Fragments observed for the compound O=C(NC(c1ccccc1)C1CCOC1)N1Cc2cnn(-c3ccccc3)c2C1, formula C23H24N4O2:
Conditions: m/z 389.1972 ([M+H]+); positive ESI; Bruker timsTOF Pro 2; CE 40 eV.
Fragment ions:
91.055	100;
115.055	15;
117.070	15;
127.055	8;
128.062	52;
130.066	6;
131.086	28;
141.070	3;
143.086	71;
157.077	49;
159.092	7;
169.076	15;
184.088	4;
186.103	6;
212.082	27;
229.109	3
Collision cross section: 200.8
